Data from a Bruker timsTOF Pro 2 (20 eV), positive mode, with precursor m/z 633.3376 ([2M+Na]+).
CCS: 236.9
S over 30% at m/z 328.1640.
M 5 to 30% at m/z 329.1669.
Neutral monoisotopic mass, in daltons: 305.1739
Anyone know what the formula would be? C16H23N3O3
